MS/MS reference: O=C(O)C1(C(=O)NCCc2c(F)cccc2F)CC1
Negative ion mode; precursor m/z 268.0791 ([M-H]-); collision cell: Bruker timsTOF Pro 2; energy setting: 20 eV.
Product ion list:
+++ > 30 %: 84.045	175.056	204.083	268.079
++ 5–30 %: 149.077
+ ≤ 5 %: 127.036
